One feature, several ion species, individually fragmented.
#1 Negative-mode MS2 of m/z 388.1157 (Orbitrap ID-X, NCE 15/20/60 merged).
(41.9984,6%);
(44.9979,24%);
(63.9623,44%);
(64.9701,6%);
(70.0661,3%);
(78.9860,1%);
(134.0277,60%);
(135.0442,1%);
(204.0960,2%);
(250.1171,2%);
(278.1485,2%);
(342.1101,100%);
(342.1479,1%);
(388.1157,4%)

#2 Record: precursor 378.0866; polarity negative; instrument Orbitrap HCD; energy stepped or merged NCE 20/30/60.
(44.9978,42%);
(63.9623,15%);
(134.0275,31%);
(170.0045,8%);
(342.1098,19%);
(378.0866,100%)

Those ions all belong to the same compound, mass 343.1175 from 388.1157 as [M+HCOO]-, 343.1172 from 378.0866 as [M+Cl]-.
formula	C12H20F3N3O3S
fragments	from the [M+Cl]- precursor, 342.1098 C12H19F3N3O3S-, 134.0275 C4H8NO2S-, 63.9623 O2S-
smiles	O=C(NCC1CCN(CC(F)(F)F)C1)N1CCS(=O)(=O)CC1
